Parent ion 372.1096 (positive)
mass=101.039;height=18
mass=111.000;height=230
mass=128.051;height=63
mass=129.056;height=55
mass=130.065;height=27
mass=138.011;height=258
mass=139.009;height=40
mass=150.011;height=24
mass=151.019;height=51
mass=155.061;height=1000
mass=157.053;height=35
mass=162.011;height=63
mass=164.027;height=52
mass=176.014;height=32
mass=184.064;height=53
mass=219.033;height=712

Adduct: [M+H]+
Elemental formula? C17H17ClF3N3O
In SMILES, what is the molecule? Cc1cn(-c2ccccc2Cl)nc1C(=O)N1CCCC(C(F)(F)F)C1
MS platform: Bruker timsTOF Pro 2
Energy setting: 60 eV
CCS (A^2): 177.8
